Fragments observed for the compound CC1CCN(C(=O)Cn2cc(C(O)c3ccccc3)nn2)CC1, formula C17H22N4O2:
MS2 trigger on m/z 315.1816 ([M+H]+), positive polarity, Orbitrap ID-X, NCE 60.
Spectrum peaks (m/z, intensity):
No. & mz & intensity & ion \\
1 & 98.0961 & 100 & C6H12N+ \\
2 & 56.0493 & 65 & C3H6N+ \\
3 & 112.1118 & 43 & C7H14N+ \\
4 & 70.0649 & 18 & C4H8N+ \\
5 & 55.0540 & 16 & C4H7+ \\
6 & 69.0696 & 11 & C5H9+ \\
7 & 44.0494 & 8 & C2H6N+ \\
8 & 42.0337 & 4 & C2H4N+ \\
9 & 115.0540 & 4 &  \\
10 & 43.0177 & 3 & C2H3O+ \\
11 & 83.0852 & 3 & C6H11+ \\
12 & 140.1068 & 2 & C8H14NO+ \\
